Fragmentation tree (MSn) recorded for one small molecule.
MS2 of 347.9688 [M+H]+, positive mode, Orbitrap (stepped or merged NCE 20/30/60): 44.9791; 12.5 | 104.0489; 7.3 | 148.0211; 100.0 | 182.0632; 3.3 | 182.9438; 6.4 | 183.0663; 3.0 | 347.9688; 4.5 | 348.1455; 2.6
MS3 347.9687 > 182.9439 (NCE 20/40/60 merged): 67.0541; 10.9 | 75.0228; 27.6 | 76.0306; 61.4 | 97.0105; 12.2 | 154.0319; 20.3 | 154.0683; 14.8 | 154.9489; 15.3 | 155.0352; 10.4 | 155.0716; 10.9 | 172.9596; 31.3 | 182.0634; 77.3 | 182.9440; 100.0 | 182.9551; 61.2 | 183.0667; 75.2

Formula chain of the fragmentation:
C15H11BrNO2S+ -(C8H7NOS)-> C7H4BrO+
What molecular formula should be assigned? C15H10BrNO2S. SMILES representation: O=C(OCc1nc2ccccc2s1)c1cccc(Br)c1.
